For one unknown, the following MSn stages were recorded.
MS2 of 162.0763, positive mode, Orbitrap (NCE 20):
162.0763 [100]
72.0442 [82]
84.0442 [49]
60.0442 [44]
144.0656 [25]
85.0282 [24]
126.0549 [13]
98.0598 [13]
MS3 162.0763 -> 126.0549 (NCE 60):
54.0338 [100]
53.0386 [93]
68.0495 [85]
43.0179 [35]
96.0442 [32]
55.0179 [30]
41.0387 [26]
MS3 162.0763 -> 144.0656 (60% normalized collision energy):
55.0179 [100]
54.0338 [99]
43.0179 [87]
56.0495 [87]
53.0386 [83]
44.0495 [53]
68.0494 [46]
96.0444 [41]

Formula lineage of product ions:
C6H12NO4+ -(H4O2)-> C6H8NO2+
C6H12NO4+ -(H2O)-> C6H10NO3+
Q: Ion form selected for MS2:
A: [M+H-H2O]+
Q: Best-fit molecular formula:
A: C6H13NO5
Q: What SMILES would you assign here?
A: NC(C=O)C(O)C(O)C(O)CO
